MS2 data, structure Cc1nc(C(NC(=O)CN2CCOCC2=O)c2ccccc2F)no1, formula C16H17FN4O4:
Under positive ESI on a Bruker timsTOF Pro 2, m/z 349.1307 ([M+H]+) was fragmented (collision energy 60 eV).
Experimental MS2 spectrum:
86.061 999 C4H8NO+
95.030 33 C6H4F+
114.056 220 C5H8NO2+
120.038 226
122.041 27 C7H5FN+
149.051 91 C8H6FN2+
150.036 196 C8H5FNO+
Collision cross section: 175.2
